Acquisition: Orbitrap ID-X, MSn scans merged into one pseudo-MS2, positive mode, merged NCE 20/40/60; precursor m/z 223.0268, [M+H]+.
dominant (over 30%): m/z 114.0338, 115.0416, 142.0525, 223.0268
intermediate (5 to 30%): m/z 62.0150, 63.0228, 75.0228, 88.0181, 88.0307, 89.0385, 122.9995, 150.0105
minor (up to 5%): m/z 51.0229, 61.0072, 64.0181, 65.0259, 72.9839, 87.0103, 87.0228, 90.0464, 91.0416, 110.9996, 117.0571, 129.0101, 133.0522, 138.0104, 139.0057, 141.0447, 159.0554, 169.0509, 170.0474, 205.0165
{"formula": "C10H7ClN2O2", "groups": "carboxylic acid; benzene ring; pyrazole; aryl chloride", "smiles": "O=C(O)c1ccn(-c2ccccc2Cl)n1"}
